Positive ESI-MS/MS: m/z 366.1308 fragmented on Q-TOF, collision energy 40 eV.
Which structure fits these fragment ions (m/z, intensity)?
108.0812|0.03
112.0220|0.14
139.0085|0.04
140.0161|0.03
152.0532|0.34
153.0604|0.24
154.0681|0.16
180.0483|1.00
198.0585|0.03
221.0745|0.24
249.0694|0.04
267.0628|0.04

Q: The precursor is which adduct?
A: [M+H]+
Q: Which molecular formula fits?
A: C17H23N3O2S2
Q: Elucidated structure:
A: Cc1nc(CC2CC2)sc1C(=O)N1CSCC1C(=O)N(C)C1CC1
